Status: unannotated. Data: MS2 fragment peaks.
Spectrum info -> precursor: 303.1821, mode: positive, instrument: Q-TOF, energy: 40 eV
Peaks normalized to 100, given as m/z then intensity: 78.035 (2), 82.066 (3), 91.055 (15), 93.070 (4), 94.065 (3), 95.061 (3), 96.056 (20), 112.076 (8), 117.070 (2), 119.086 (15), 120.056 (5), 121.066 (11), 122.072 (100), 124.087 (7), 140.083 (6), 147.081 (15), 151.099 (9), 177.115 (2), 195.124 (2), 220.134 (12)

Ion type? [M+H]+. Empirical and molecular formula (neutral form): C16H22N4O2. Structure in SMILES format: c1cc(C)cc(OCC(O)CNC2CCc3ncnn3C2)c1.
